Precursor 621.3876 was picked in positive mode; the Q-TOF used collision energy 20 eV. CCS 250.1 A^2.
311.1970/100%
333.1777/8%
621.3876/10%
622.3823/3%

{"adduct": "[2M+H]+", "neutral_mass": "310.1893", "formula": "C16H26N2O4", "precursor_ion": "C32H53N4O8+", "rdbe": "5"}
